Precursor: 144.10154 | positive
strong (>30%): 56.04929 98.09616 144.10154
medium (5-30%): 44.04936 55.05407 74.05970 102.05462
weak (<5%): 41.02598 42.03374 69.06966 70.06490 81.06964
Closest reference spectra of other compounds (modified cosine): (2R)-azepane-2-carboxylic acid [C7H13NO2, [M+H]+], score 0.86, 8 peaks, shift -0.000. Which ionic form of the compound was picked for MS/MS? [M+H]+. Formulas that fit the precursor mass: C7H13NO2 (-2.6 ppm). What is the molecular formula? C7H13NO2. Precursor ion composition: C7H14NO2+. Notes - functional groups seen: carboxylic acid, tertiary amine. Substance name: 2-(3-methylazetidin-1-yl)propanoic acid. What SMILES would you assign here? CC1CN(C(C)C(=O)O)C1. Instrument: Orbitrap ID-X, MSn scans merged into one pseudo-MS2. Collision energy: NCE 20/30/40/60 merged.
